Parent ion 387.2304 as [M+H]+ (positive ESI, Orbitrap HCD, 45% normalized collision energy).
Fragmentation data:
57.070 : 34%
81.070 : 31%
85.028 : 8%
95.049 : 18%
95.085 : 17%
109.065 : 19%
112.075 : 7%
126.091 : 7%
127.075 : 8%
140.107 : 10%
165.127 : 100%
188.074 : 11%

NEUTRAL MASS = 386.2239
PRECURSOR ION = C19H35N2O4S+
FRAGMENTS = 165.127 C11H17O+; 109.065 C7H9O+; 95.049 C6H7O+; 81.070 C6H9+; 57.070 C4H9+
DIAGNOSTIC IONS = 57.070 = butyl cation
FORMULA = C19H34N2O4S
RDBE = 4
GROUPS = amide; alcohol; morpholine
SMILES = CC(C)(C)CCC1(O)CC(C(=O)N2CCOC3(CCS(=N)(=O)CC3)C2)C1
